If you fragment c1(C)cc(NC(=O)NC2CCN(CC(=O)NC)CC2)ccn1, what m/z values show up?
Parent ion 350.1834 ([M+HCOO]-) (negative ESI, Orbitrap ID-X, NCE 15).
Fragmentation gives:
**dominant** 304.177 [C15H22N5O2-]	196.108 [C9H14N3O2-]
**intermediate** 139.087 [C7H11N2O-]	107.061 [C6H7N2-]	41.998 [CNO-]
**minor** 350.182
